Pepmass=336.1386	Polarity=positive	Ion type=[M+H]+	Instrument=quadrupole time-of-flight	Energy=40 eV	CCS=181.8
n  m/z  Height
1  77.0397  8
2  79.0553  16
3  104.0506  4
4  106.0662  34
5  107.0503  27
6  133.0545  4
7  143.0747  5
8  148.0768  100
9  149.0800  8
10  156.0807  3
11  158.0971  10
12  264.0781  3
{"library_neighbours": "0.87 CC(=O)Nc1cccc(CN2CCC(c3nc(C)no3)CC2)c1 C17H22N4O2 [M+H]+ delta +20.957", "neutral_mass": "335.1304", "formula": "C16H21N3O3S", "fragments": "148.0768 C9H10NO+, 133.0545 C5H11NOS+, 106.0662 C7H8N+, 79.0553 C6H7+, 77.0397 C6H5+", "smiles": "CC(=O)Nc1cc(S(=O)(=O)N(CCC#N)CC2CC2)ccc1C"}
